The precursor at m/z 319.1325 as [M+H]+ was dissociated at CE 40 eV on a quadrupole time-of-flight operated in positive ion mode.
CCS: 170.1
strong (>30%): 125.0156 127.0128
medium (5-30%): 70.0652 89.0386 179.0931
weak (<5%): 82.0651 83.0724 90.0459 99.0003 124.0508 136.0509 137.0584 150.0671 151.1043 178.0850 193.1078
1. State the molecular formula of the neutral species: C16H19ClN4O
2. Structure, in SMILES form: CN1CCN(c2cncc(OCc3cccc(Cl)c3)n2)CC1
3. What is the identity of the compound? 2-[(3-chlorophenyl)methoxy]-6-(4-methylpiperazin-1-yl)pyrazine
